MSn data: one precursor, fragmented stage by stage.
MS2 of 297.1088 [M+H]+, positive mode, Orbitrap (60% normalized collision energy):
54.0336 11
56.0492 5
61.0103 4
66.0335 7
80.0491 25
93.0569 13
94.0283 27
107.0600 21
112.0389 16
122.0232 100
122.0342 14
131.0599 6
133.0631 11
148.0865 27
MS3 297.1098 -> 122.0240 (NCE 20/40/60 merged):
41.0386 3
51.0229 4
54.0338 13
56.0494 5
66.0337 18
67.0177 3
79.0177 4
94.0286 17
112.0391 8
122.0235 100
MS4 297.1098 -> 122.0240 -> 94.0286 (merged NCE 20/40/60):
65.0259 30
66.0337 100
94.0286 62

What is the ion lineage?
C14H13N6O2+ -(C8H9N5)-> C6H4NO2+ -(CO)-> C5H4NO+
{"formula": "C14H12N6O2", "smiles": "Cc1nnnn1-c1cccc(NC(=O)c2ccc(=O)[nH]c2)c1"}
